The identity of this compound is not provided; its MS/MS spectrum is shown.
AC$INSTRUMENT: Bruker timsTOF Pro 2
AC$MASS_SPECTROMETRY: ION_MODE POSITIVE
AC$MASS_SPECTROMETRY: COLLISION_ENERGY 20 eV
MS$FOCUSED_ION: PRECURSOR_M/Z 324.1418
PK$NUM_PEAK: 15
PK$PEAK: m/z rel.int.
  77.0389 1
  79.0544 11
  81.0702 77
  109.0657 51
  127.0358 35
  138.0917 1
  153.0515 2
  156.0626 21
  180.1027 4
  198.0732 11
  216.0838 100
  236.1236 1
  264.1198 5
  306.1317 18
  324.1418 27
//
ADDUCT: [M+H]+
NEUTRAL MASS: 323.1333
PRECURSOR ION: C17H20F2NO3+
FRAGMENTS: 306.1317 C17H18F2NO2+, 216.0838 C10H12F2NO2+, 156.0626 C8H8F2N+, 127.0358 C7H5F2+, 81.0702 C6H9+
FORMULA: C17H19F2NO3
RDBE: 8
GROUPS: carboxylic acid; amide; benzene ring; aryl fluoride
SMILES: C1CC1C1CC1C(=O)N(CCC(=O)O)Cc1ccc(F)c(F)c1
